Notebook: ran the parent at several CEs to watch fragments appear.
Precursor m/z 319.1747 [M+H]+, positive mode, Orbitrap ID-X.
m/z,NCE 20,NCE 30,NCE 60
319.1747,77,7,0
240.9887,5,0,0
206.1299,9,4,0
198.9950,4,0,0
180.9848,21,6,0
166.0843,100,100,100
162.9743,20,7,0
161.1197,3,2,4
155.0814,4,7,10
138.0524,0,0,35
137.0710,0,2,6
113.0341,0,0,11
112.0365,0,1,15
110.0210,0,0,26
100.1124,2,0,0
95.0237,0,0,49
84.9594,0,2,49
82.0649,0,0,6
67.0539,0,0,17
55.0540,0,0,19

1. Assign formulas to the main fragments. 166.0843 C7H11F3N+, 138.0524 C5H7F3N+, 112.0365 C3H5F3N+, 110.0210 C3H3F3N+, 95.0237 C4H3N2O+, 67.0539 C5H7+, 55.0540 C4H7+
2. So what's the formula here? C14H21F3N4O
3. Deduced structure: CC(C)n1ccc(C(=O)NC2CCCN(CC(F)(F)F)C2)n1
